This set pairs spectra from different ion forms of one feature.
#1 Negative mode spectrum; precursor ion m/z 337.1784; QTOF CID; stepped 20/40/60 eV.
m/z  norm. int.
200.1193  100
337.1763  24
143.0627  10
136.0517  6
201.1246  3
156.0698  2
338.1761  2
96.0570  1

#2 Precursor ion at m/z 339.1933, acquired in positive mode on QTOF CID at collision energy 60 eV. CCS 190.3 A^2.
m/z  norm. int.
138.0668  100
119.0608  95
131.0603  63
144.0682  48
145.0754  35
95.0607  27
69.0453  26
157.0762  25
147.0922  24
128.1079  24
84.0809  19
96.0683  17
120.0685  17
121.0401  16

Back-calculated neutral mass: 338.1857 from 337.1784 as [M-H]-, 338.1860 from 339.1933 as [M+H]+.
{"formula": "C18H22N6O", "fragments": "from the [M+H]+ precursor, 145.0754 C9H9N2+, 144.0682 C9H8N2+, 138.0668 C6H8N3O+, 131.0603 C8H7N2+, 119.0608 C7H7N2+", "smiles": "Cc1n[nH]c(C)c1NC(=O)N1CCC(c2c[nH]c3ncccc23)CC1"}
